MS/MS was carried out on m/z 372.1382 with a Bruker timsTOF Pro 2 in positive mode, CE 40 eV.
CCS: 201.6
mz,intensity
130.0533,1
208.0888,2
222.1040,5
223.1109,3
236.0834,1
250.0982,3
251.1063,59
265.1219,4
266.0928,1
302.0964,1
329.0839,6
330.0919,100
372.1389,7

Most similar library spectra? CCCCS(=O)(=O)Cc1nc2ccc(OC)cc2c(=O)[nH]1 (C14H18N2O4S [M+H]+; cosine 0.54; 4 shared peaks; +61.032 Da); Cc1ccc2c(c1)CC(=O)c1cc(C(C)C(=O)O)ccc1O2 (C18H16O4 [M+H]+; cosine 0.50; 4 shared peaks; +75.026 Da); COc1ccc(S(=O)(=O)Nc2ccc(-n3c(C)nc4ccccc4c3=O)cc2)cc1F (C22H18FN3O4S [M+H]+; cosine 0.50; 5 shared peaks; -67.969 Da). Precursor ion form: [M+H]+. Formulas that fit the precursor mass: C19H21N3O3S (+1.5 ppm), C16H20ClF2N5O (-4.1 ppm), C10H26N7O2PS2 (-4.8 ppm), C17H18FN7S (-5.2 ppm), C15H21N3O8 (-5.2 ppm); 94 CHNOPSFCl formulas within 10 ppm. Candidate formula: C19H21N3O3S. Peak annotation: 330.0919 C16H16N3O3S+, 329.0839 C16H15N3O3S+, 222.1040 C14H12N3+. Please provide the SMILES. Cc1cc(Nc2ncnc3ccc(S(C)(=O)=O)cc23)ccc1OC(C)C.
